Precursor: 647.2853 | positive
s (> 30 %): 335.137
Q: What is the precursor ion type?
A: [2M+Na]+
Q: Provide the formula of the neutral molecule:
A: C18H20N2O3
Q: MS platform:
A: Bruker timsTOF Pro 2
Q: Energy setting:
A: 20 eV
Q: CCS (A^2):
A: 251.9
